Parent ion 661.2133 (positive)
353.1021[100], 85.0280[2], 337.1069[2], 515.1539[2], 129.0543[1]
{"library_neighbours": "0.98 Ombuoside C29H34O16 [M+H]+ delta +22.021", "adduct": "[M+H]+", "formula": "C32H36O15", "rdbe": "15", "class": "Phenylpropanoids and polyketides > Isoflavonoids > Isoflavans", "smiles": "CC1OC(OCC2OC(OCC3(C)C=Cc4c(cc5occ(-c6ccc(O)cc6)c(=O)c5c4O)O3)C(O)C(O)C2O)C(O)C(O)C1O", "instrument": "Orbitrap ID-X", "collision_energy": "20% (normalized)"}
